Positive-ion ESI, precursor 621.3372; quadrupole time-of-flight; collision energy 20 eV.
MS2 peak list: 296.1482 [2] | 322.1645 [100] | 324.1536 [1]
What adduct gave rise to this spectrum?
[2M+Na]+
Give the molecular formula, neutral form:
C16H21N5O
Rings/DBs:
9
What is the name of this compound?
1-{1H,4H,5H,6H-cyclopenta[c]pyrazole-3-carbonyl}-3-(1-methyl-1H-pyrazol-5-yl)piperidine
SMILES:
Cn1nccc1C1CCCN(C(=O)c2n[nH]c3c2CCC3)C1
